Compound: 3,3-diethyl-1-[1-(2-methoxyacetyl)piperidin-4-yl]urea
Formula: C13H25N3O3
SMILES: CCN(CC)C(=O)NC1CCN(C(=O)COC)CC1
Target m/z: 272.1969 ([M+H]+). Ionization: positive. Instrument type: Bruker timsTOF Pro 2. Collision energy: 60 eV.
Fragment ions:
72.044 → 100 | 74.097 → 46 | 80.051 → 5 | 82.065 → 26 | 96.080 → 10 | 98.096 → 6 | 100.075 → 6 | 139.086 → 18
